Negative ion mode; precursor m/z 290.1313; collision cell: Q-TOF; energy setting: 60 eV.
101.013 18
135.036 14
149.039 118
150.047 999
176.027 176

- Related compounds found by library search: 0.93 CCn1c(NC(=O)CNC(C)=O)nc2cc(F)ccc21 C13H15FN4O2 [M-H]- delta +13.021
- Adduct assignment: [M-H]-
- Formula: C15H18FN3O2
- Label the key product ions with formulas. 176.027 C8H3FN3O-, 150.047 C7H5FN3-
- Total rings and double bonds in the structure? 8
- Which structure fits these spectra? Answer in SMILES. CCn1c(NC(=O)C2CCOC2C)nc2cc(F)ccc21
